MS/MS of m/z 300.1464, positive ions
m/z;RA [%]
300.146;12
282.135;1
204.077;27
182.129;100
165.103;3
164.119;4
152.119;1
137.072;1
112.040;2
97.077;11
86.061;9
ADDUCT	[M+H]+
FORMULA	C15H17N5O2
SMILES	Cc1c(C2OCCC2NC(=O)c2ccc(C#N)[nH]2)cnn1C
NAME	5-cyano-N-[(2R,3S)-2-(1,5-dimethyl-1H-pyrazol-4-yl)oxolan-3-yl]-1H-pyrrole-2-carboxamide
INSTRUMENT	Bruker timsTOF Pro 2
COLLISION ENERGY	20 eV
CCS	177.8
